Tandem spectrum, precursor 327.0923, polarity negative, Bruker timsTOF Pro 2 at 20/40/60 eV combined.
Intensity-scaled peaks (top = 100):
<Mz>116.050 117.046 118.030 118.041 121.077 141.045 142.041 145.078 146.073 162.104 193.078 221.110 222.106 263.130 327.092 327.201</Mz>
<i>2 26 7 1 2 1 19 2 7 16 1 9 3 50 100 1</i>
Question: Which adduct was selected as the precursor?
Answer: [M-H]-
Question: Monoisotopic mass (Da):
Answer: 328.0994
Question: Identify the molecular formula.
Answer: C16H16N4O2S
Question: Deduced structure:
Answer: Cc1nc(NS(=O)(=O)c2ccc(C#N)cc2)nc2c1CCCC2
